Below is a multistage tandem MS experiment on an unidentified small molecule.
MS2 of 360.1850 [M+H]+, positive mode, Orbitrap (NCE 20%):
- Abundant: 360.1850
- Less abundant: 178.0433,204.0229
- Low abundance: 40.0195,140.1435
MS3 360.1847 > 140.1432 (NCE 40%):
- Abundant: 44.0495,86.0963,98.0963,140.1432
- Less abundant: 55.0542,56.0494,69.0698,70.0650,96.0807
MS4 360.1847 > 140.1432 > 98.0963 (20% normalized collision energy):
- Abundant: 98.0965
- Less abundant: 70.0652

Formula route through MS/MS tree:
C18H26N5OS+ -(C9H8N4OS)-> C9H18N+ -(C3H6)-> C6H12N+
{"formula": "C18H25N5OS", "smiles": "n1cccnc1-c1nc(C)c(C(=O)NCC2CCCN(C(C)C)C2)s1"}
